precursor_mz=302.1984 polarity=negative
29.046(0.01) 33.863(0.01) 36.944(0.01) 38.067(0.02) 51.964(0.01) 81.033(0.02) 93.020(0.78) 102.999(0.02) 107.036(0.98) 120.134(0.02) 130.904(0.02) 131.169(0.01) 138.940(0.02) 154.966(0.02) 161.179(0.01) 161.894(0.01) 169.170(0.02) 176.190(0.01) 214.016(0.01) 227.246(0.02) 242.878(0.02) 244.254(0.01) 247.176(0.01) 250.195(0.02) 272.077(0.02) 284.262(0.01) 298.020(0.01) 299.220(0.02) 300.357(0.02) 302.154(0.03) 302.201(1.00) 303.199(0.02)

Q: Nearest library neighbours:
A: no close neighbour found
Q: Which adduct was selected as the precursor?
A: [M-H]-
Q: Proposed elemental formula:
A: C16H25N5O
Q: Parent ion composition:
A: C16H24N5O-
Q: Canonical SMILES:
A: CCC(C)(C)C1CCC(NC(=O)Cn2cnc(C#N)n2)CC1
Q: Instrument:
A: Bruker timsTOF Pro 2
Q: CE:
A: 20/40/60 eV combined
Q: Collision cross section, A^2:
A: 186.6
